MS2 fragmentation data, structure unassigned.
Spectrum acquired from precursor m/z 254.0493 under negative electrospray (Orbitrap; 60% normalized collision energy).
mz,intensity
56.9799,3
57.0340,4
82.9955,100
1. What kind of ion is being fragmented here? [M-H]-
2. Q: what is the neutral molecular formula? C11H13NO4S
3. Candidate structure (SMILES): O=C(O)CC1COCCN1C(=O)c1cccs1
